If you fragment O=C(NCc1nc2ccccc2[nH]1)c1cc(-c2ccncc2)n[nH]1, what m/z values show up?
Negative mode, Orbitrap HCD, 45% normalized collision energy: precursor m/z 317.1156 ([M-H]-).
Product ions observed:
• x = 41.998 intensity = 69 label = CNO-
• x = 117.045 intensity = 5 label = C7H5N2-
• x = 144.056 intensity = 100 label = C8H6N3-
• x = 146.072 intensity = 17 label = C8H8N3-
• x = 169.051 intensity = 10 label = C9H5N4-
• x = 172.051 intensity = 35 label = C9H6N3O-
• x = 187.062 intensity = 77 label = C9H7N4O-
• x = 317.115 intensity = 4 label = C17H13N6O-
